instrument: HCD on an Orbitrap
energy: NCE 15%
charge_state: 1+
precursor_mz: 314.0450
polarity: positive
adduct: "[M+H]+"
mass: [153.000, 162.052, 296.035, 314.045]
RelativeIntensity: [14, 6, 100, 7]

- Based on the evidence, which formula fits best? C14H10F3NO2S
- What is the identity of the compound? 2-{[2-amino-4-(trifluoromethyl)phenyl]sulfanyl}benzoic acid
- Any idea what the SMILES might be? c1(Sc2ccc(C(F)(F)F)cc2N)ccccc1C(=O)O
